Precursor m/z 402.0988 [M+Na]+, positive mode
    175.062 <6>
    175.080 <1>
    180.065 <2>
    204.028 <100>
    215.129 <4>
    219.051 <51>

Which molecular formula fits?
C18H21NO6S
What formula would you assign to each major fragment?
219.051 C9H10NNaO4+; 204.028 C8H7NNaO4+
Annotated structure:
COc1cc(C(=O)O)cc(NS(=O)(=O)c2ccc(C(C)C)cc2)c1OC
Identified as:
3,4-dimethoxy-5-[4-(propan-2-yl)benzenesulfonamido]benzoic acid
Instrument:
Bruker timsTOF Pro 2
Energy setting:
40 eV
CCS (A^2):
196.2
